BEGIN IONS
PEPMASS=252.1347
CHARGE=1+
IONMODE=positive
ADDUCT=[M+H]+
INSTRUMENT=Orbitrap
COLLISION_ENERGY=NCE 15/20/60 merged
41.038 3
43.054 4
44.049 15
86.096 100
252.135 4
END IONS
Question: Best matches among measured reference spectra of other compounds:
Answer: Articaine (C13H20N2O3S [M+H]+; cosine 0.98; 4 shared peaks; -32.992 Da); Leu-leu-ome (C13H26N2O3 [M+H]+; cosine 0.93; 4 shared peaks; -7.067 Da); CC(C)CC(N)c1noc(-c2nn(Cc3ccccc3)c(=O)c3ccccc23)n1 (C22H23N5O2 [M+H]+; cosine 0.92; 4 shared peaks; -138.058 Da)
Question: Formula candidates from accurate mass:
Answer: C12H17N3O3 (+1.7 ppm), C10H19F2N3S (+2.6 ppm), C9H18FN3O4 (-2.8 ppm), C10H22NO4P (-4.9 ppm)
Question: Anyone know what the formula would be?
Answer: C12H17N3O3
Question: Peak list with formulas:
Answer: 86.096 C5H12N+; 44.049 C2H6N+; 43.054 C3H7+
Question: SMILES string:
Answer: CC(C)CC(N)C(=O)Nc1ccc([N+](=O)[O-])cc1
